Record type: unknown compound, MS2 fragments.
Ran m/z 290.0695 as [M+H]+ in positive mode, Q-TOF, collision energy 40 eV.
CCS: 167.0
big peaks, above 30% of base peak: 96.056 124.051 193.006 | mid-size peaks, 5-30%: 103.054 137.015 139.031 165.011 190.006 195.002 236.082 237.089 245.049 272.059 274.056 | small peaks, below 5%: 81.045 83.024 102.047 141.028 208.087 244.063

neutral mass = 289.0618
formula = C14H12ClN3O2
rdbe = 10
smiles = Cc1c(C(=O)Nc2ccn(C)n2)oc2ccc(Cl)cc12
